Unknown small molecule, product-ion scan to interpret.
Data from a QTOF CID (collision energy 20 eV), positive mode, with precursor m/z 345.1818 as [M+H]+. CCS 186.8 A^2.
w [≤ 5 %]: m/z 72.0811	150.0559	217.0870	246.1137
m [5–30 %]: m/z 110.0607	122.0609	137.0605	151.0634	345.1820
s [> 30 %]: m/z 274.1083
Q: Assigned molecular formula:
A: C19H24N2O4
Q: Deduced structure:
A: COc1ccc(OCC(=O)NCC(c2ccco2)N2CCCC2)cc1
Q: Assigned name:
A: N-[2-(furan-2-yl)-2-(pyrrolidin-1-yl)ethyl]-2-(4-methoxyphenoxy)acetamide
